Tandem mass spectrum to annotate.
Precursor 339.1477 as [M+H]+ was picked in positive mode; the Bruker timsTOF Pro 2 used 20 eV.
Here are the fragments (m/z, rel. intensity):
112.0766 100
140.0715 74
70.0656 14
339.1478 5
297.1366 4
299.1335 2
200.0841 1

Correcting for [M+H]+, the parent compound comes out at 339.1477 - 1.0073 = 338.1404 Da.
Within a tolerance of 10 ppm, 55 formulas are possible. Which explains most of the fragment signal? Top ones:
C10H23ClN8OS +0.1 ppm, 100%
C17H23ClN2O3 +2.1 ppm, 100%
C15H22N4O3S -2.5 ppm, 100%
C16H23N2O4P +2.6 ppm, 100%
Peak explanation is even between C17H23ClN2O3 and C15H22N4O3S. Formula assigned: C17H23ClN2O3 (+2.1 ppm, RDBE 7).
Fragment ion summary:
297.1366 C15H22ClN2O2+, loss of ketene (C2H2O)
140.0715 C7H10NO2+, loss of C10H14ClNO
112.0766 C6H10NO+, loss of C11H14ClNO2
70.0656 C4H8N+, loss of C13H16ClNO3; pyrrolinium (proline/pyrrolidine immonium)
Bond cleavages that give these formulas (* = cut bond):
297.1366 *N1CCCC1C(=O)NCCc1cc(Cl)ccc1OCC
140.0715 *C(=O)C1CCCN1C(C)=O
112.0766 *C1CCCN1C(C)=O
70.0656 *C1CCCN1*
Verdict: CCOc1ccc(Cl)cc1CCNC(=O)C1CCCN1C(C)=O (formula C17H23ClN2O3).
